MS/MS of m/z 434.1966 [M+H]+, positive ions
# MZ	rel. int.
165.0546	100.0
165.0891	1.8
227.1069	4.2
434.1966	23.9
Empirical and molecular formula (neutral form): C26H27NO5. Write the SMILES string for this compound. c1cccc(C2c3cc(OC)c(OC)cc3CCN2C(=O)c2ccc(OC)c(OC)c2)c1. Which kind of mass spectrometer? Orbitrap ID-X. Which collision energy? NCE 20.
